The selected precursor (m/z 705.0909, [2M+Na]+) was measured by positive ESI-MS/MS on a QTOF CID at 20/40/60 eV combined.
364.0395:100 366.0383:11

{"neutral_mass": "341.0504", "formula": "C13H15N3O4S2", "fragments": "364.0395 C13H15N3NaO4S2+"}
